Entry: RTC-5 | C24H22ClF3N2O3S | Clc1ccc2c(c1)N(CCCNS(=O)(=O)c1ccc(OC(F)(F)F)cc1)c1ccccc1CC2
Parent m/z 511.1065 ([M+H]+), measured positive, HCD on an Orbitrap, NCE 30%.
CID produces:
m/e	286.1239	282.0412	269.0971	254.0096	250.1469	230.0735	229.0657	224.9833
Height	7	78	8	100	10	18	49	67
annotation	-	C10H11F3NO3S+	-	C8H7F3NO3S+	C17H18N2+	C14H13ClN+	-	C7H4F3O3S+
